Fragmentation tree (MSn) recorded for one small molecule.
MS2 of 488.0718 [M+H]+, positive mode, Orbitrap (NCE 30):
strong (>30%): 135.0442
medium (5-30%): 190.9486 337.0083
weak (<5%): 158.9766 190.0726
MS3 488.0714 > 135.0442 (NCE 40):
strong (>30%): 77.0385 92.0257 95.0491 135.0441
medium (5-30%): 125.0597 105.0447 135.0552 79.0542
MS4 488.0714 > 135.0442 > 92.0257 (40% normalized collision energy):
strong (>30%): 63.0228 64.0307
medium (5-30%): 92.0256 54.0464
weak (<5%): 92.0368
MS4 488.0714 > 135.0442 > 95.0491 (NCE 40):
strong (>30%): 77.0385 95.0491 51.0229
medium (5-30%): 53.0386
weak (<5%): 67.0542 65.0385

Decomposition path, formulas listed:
C22H20Cl2N5O2S+ -(C14H13Cl2N5S)-> C8H7O2+ -(C2H3O)-> C6H4O+
C22H20Cl2N5O2S+ -(C14H13Cl2N5S)-> C8H7O2+ -(C2O)-> C6H7O+
{"formula": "C22H19Cl2N5O2S", "smiles": "COc1ccc(C(=O)NCCc2nnc3ccc(SCc4ccc(Cl)cc4Cl)nn23)cc1"}
